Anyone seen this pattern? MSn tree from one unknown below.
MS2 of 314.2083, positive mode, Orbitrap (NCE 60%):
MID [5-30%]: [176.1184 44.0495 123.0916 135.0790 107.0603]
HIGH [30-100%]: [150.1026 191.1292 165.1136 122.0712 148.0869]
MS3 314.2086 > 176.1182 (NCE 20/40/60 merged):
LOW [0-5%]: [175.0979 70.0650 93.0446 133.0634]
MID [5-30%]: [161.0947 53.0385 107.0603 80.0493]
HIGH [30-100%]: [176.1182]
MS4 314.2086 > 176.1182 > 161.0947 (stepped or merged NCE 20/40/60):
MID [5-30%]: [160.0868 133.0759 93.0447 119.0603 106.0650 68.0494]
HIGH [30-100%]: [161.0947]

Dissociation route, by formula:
C16H24N7+ -(C6H10N4)-> C10H14N3+ -(CH3)-> C9H11N3+
Ion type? [M+H]+
Formula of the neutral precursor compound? C16H23N7
What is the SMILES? CCc1cc(N2CCN(c3ccc(N(C)C)nn3)CC2)ncn1
